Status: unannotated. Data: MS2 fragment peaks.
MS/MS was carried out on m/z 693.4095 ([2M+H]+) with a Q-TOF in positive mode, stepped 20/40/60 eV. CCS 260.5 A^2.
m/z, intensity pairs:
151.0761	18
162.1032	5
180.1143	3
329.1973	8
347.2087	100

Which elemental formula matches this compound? C18H26N4O3
Q: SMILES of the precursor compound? Cc1oc(C(C)C)cc1C(=O)NCC1CC(c2nncn2C)CC1O
